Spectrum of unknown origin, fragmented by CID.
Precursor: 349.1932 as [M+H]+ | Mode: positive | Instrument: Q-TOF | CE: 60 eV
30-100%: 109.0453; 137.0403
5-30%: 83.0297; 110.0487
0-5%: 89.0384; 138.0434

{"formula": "C19H25FN2O3", "smiles": "Cc1cc(F)cc(C(=O)N2CCC(CC3OCCC3C(N)=O)CC2)c1"}
